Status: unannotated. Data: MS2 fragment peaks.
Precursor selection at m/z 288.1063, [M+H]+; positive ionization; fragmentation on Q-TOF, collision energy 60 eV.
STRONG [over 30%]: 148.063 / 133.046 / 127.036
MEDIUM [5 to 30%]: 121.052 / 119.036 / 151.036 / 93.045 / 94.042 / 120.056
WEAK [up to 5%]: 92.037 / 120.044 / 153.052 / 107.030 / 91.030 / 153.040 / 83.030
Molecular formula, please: C14H11F2N5
Putative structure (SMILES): Fc1ccc2c(c1F)CN(c1ncnc3[nH]ncc13)CC2
